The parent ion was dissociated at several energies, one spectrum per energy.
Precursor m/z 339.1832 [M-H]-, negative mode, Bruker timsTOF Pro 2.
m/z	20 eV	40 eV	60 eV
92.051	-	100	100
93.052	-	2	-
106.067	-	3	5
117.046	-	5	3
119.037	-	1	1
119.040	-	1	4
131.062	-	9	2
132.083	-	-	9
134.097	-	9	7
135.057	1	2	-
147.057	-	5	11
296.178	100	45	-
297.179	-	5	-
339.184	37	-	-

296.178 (C18H22N3O-) rules the low-energy spectrum, and 92.051 (C6H6N-) rules the high-energy one.
Annotated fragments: 296.178 C18H22N3O-; 147.057 C8H7N2O-; 92.051 C6H6N-
Elemental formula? C19H24N4O2
What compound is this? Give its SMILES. N(CC)(CCNC(=O)c1ccc(NC(N)=O)cc1)c1cccc(C)c1
What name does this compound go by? 4-(carbamoylamino)-N-{2-[ethyl(3-methylphenyl)amino]ethyl}benzamide
